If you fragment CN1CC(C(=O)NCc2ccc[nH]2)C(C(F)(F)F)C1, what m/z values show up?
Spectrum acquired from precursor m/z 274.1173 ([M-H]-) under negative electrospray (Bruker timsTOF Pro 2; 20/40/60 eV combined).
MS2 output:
strong (>30%): 175.069 [C7H9F2N2O-] 155.063 [C7H8FN2O-] 112.020
medium (5-30%): 195.075 [C7H10F3N2O-] 135.057 [C7H7N2O-] 107.062 92.015
weak (<5%): 254.110 [C12H14F2N3O-]
